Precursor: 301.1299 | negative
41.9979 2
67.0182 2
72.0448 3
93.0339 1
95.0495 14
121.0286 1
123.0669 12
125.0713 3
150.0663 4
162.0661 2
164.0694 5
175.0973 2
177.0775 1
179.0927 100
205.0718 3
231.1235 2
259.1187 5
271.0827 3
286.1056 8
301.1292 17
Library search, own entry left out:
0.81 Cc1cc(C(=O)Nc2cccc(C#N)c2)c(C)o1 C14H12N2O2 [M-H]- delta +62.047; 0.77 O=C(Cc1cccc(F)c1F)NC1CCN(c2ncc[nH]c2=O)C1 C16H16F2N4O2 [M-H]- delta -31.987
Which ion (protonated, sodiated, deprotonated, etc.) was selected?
[M-H]-
Monoisotopic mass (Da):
302.1379
Deduce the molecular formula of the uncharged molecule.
C15H18N4O3
Write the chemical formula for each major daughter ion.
179.0927 C8H11N4O-; 123.0669 C5H7N4-; 95.0495 C6H7O-
Which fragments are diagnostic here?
41.9979 = cyanate
What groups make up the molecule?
amide, lactam, furan, pyrazole
Give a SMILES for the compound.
Cc1cc(C(=O)Nc2nn(C)c3c2CC(C)C(=O)N3)c(C)o1
Instrument:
Orbitrap ID-X
Energy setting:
NCE 45
